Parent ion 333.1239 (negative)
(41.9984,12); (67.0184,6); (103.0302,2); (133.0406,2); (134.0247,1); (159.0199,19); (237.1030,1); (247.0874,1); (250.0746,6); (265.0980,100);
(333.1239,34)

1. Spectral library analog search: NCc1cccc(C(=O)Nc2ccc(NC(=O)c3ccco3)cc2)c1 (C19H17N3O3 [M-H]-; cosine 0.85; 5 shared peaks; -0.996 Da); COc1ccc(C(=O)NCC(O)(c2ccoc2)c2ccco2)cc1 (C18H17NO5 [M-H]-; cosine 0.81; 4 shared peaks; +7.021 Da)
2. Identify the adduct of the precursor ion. [M-H]-
3. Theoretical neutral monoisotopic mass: 334.1317
4. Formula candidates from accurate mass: C12H22N4O5S (+0.3 ppm), C20H18N2O3 (-1.7 ppm), C12H20ClFN6O2 (-2.6 ppm), C10H19ClF4N6 (+4.8 ppm); 31 CHNOPSFCl formulas within 5 ppm
5. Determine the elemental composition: C20H18N2O3
6. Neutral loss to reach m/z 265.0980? C4H4O
7. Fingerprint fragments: 41.9984 = cyanate
8. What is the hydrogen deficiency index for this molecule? 13
9. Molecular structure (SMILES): CCc1ccc(C(=O)Nc2cccc(NC(=O)c3ccco3)c2)cc1
10. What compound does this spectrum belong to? N-{3-[(4-ethylbenzoyl)amino]phenyl}-2-furamide
11. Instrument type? Orbitrap ID-X, MSn scans merged into one pseudo-MS2
12. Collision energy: stepped or merged NCE 20/40/45/60
